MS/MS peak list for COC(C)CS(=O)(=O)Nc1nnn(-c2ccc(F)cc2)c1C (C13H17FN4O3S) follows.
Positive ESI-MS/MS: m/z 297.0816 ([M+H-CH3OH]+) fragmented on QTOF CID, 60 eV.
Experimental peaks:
peakList <- data.frame(mz = c(75.022, 95.029, 95.035, 101.038, 136.055, 136.058, 140.054, 148.057),
  abundance = c(0.07, 1.00, 0.20, 0.05, 0.55, 0.20, 0.06, 0.09),
  ion = c("C6H3+", "C6H4F+", "C3H3N4+", NA, NA, NA, NA, NA))
Ion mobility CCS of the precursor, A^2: 164.7
